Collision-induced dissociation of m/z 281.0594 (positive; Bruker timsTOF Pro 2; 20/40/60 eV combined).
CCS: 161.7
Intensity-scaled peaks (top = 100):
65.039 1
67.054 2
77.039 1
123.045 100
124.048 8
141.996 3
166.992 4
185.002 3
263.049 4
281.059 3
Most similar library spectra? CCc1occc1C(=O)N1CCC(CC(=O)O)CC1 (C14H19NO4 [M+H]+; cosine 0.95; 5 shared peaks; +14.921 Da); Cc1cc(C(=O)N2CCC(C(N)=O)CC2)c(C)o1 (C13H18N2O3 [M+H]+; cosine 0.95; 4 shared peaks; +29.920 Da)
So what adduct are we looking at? [M+H]+
Neutral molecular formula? C12H12N2O4S
Give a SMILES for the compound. C(=O)(O)c1csc(CNC(=O)c2oc(C)cc2C)n1
